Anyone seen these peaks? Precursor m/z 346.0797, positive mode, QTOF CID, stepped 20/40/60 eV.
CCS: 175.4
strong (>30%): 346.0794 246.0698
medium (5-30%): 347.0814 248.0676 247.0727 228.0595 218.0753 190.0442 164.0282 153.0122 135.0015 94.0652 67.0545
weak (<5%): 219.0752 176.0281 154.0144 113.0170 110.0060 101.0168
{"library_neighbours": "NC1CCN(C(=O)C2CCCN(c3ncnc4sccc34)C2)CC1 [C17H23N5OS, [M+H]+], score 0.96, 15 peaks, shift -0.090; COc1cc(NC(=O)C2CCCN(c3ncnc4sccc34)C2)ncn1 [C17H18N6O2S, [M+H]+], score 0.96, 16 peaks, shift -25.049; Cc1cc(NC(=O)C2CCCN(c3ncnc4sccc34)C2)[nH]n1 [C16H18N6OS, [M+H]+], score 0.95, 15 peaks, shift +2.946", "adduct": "[M+H]+", "formula": "C15H15N5OS2", "fragments": "246.0698 C12H12N3OS+; 228.0595 C12H10N3S+; 218.0753 C11H12N3S+; 190.0442 C9H8N3S+; 164.0282 C7H6N3S+; 153.0122 C6H5N2OS+; 135.0015 C6H3N2S+; 94.0652 C6H8N+", "smiles": "O=C(Nc1nccs1)C1CCCN(c2ncnc3sccc23)C1"}
